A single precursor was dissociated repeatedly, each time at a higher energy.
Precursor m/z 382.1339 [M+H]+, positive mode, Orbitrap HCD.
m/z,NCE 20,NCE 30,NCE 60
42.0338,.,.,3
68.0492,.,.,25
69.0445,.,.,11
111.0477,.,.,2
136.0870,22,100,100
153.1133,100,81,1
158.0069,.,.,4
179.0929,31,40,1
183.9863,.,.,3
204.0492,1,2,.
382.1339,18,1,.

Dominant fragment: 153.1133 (C7H13N4+) at low energy, 136.0870 (C7H10N3+) at high energy.
Molecular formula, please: C16H20FN5O3S. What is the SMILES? CCS(=O)(=O)c1cc(F)ccc1NC(=O)NC1CCCn2nc(C)nc21.
